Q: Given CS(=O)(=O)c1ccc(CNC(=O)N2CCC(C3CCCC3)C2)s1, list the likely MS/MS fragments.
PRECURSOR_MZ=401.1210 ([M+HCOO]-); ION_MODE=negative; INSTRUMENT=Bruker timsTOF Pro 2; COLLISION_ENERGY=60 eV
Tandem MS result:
25.009 ... 5% "C2H-"
78.985 ... 74% "CH3O2S-"
80.979 ... 63% "C4HS-"
160.972 ... 100% "C5H5O2S2-"
176.074 ... 5%
201.147 ... 5%
319.172 ... 5%
355.088 ... 5%
